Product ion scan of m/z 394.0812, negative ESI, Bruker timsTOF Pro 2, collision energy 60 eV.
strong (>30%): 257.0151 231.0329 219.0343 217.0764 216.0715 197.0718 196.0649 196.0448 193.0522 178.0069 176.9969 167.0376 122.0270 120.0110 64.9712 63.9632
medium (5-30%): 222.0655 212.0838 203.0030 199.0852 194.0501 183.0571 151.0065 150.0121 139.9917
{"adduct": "[M-H]-", "neutral_mass": "395.0882", "precursor_ion": "C15H19ClF2N3O3S-", "formula": "C15H20ClF2N3O3S", "smiles": "CC(C)NS(=O)(=O)c1ccc(Cl)c(C(=O)N2CCNCC2C(F)F)c1"}
